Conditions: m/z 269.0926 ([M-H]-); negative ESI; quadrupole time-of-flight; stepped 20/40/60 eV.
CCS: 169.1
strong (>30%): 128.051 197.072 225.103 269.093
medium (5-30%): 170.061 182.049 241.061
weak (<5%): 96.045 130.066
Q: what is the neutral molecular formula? C15H14N2O3
Best-matching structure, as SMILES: O=C(NC1(C(=O)O)CCC1)c1ccc2ncccc2c1
